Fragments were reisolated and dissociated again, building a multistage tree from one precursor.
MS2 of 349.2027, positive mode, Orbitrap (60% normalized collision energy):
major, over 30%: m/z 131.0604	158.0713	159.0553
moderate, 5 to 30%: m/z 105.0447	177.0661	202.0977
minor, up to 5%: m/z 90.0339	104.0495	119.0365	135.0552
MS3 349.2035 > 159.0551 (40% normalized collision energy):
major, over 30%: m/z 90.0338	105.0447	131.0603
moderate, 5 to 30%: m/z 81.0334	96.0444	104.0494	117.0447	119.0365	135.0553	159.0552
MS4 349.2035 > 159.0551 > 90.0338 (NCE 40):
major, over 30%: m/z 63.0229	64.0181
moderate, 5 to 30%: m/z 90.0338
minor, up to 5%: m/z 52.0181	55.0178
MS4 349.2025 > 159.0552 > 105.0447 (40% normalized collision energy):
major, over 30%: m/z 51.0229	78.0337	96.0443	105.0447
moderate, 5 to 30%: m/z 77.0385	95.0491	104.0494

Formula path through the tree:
C21H25N4O+ -(C12H18N2)-> C9H7N2O+ -(C3H2O)-> C6H5N2+
ADDUCT	[M+H]+
FORMULA	C21H24N4O
SMILES	CCc1ccc(C2CNCCN2C(=O)c2nc(C)n3ccccc23)cc1
NAME	2-(4-ethylphenyl)-1-{3-methylimidazo[1,5-a]pyridine-1-carbonyl}piperazine
